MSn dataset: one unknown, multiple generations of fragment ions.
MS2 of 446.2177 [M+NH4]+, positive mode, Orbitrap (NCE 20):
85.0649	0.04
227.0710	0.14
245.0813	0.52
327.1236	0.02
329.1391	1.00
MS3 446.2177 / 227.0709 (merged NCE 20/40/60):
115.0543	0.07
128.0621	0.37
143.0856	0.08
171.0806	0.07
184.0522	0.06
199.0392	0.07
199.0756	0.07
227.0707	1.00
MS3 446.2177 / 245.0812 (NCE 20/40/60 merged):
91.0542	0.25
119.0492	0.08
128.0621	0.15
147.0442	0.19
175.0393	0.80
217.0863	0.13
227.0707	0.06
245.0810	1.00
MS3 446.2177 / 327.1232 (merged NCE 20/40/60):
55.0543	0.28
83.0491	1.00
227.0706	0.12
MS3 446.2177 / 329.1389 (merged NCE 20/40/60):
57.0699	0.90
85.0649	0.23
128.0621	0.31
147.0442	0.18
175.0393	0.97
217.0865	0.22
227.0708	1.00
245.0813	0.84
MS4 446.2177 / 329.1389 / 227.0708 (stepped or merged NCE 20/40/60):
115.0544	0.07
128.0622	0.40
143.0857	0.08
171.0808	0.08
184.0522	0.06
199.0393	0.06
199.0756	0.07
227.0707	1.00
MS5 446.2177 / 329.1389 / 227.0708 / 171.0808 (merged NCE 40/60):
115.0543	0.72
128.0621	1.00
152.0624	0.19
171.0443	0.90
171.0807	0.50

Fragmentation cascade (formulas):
C24H32NO7+, minus C10H21NO4 gives C14H11O3+
C24H32NO7+, minus C10H19NO3 gives C14H13O4+
C24H32NO7+, minus C5H13NO2 gives C19H19O5+
C24H32NO7+, minus C5H11NO2 gives C19H21O5+, minus C5H10O2 gives C14H11O3+, minus C2O2 gives C12H11O+
- Empirical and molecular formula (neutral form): C24H28O7
- Propose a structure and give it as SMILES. CC(C)=CC(=O)OC1c2c(ccc3ccc(=O)oc23)OC(C)(C)C1OC(=O)CC(C)C
- Chemical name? [8,8-dimethyl-10-(3-methylbut-2-enoyloxy)-2-oxo-9,10-dihydropyrano[2,3-f]chromen-9-yl] 3-methylbutanoate
- From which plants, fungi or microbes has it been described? Glehnia littoralis
